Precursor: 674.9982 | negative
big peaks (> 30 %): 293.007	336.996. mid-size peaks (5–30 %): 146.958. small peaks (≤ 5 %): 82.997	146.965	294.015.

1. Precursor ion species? [2M-H]-
2. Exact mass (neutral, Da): 338.0031
3. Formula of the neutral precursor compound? C13H10N2O5S2
4. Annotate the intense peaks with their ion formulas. 336.996 C13H9N2O5S2-; 146.958 C4H3O2S2-
5. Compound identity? 4-[(3-oxo-2,3-dihydro-1H-isoindol-4-yl)sulfamoyl]thiophene-2-carboxylic acid
6. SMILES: O=C(O)c1cc(S(=O)(=O)Nc2cccc3c2C(=O)NC3)cs1
7. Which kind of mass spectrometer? Bruker timsTOF Pro 2
8. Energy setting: stepped 20/40/60 eV
9. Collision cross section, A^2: 227.6
